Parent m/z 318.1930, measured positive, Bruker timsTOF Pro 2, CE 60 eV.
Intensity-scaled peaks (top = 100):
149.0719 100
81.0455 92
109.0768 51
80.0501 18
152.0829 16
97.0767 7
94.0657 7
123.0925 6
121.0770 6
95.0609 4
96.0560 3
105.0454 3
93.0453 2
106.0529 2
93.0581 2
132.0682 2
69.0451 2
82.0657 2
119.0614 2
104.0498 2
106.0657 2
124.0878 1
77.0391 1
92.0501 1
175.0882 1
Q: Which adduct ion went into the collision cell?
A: [M+H]+
Q: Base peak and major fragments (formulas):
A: 152.0829 C7H10N3O+, 149.0719 C8H9N2O+, 109.0768 C6H9N2+, 81.0455 C4H5N2+, 80.0501 C5H6N+
Q: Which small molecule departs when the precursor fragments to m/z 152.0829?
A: C9H14N2O
Q: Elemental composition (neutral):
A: C16H23N5O2
Q: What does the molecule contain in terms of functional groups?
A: amide; imidazole; pyrazole
Q: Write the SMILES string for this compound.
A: CCn1cncc1CNC(=O)c1c2c(nn1C)C(C)OC(C)C2
